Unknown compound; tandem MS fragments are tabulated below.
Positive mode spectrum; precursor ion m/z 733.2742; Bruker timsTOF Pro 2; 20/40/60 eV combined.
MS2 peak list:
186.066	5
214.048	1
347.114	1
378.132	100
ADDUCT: [2M+Na]+
FORMULA: C20H21NO5
SMILES: CC=Cc1ccc(OCC(=O)Nc2ccc3c(c2)OCCO3)c(OC)c1
